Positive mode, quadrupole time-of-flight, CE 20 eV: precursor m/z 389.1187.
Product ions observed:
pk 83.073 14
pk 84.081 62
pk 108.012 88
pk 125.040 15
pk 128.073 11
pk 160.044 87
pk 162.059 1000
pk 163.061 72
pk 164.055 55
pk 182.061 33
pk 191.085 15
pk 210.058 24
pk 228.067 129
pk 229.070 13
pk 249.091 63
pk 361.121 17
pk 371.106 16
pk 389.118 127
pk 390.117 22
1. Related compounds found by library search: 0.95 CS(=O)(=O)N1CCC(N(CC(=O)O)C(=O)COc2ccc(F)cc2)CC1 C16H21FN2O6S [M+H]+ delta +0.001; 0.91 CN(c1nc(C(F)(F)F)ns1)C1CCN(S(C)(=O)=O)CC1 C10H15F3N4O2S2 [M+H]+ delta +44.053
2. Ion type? [M+H]+
3. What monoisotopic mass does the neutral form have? 388.1104
4. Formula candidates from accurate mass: C17H17FN6O2S (-0.9 ppm), C16H21FN2O6S (+2.5 ppm), C13H26Cl2N4O3S (+3.0 ppm), C18H18FN4O3P (+3.5 ppm), C15H20F4O7 (-8.0 ppm); 159 CHNOPSFCl formulas within 10 ppm
5. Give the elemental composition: C16H21FN2O6S
6. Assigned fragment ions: 249.091 C9H17N2O4S+, 228.067 C10H11FNO4+, 162.059 C6H12NO2S+, 108.012 C2H6NO2S+, 84.081 C5H10N+
7. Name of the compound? 2-[2-(2-fluorophenoxy)-N-(1-methanesulfonylpiperidin-4-yl)acetamido]acetic acid
8. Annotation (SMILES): C1(N(CC(=O)O)C(=O)COc2ccccc2F)CCN(S(C)(=O)=O)CC1
